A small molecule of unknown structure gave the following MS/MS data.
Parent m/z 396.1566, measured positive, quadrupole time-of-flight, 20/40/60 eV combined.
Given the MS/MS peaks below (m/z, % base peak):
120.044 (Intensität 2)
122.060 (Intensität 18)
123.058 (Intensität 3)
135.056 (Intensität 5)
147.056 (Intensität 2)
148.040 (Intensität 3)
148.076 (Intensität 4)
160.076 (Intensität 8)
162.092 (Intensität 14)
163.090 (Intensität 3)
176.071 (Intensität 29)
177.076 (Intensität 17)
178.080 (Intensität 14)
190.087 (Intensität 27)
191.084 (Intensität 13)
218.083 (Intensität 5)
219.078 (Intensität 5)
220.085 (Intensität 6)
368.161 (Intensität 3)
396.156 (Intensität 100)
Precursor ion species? [M+H]+. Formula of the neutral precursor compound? C21H21N3O5. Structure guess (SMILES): CC1Oc2ccc(NC(=O)COc3ccc(N4CCCC4=O)cc3)cc2NC1=O.
